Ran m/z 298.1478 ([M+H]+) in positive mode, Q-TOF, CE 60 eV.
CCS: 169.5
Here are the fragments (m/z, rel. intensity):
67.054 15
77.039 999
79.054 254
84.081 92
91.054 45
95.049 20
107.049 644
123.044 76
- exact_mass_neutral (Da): 297.1399
- formula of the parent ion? C15H24NO3S+
- Which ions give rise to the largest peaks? 107.049 C7H7O+; 79.054 C6H7+; 77.039 C6H5+
- What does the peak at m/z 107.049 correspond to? C7H7O+
- The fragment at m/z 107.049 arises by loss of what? C8H17NO2S
- Any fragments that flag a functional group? 84.081 = tetrahydropyridinium (piperidine type); 77.039 = phenyl
- Give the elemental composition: C15H23NO3S
- Note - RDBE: 5
- Can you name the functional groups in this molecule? sulfonamide; benzene ring; piperidine
- 2D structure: CCCOc1cc(C)ccc1S(=O)(=O)N1CCCCC1
